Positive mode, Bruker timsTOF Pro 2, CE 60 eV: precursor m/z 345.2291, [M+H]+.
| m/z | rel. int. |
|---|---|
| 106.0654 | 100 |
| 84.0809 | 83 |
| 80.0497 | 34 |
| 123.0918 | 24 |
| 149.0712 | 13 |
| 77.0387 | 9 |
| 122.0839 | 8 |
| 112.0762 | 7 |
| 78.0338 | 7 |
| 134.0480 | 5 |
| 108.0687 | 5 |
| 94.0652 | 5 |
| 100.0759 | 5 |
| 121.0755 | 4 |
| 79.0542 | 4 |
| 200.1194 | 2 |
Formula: C19H28N4O2. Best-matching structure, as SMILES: CC(NC(=O)C1CCCN(C(=O)NC2CCCC2)C1)c1ccncc1.
